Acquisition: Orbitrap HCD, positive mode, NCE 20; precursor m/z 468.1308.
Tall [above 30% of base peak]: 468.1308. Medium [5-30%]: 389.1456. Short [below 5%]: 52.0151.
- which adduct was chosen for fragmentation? [M+H]+
- Which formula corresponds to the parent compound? C20H20F3N5O3S
- Report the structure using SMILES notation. CN(c1cccc(CNc2nc(Nc3ccc(O)cc3)ncc2C(F)(F)F)c1)S(C)(=O)=O
